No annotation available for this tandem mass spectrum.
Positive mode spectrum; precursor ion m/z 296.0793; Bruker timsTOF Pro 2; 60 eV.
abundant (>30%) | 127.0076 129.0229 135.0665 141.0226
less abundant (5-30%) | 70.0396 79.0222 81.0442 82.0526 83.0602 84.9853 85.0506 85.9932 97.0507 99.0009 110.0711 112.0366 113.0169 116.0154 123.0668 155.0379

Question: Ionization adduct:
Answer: [M+H]+
Question: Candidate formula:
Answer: C9H12F3N5OS
Question: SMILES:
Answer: c1(N)nnc(SCC(=O)NCC(F)(F)F)n1CC=C
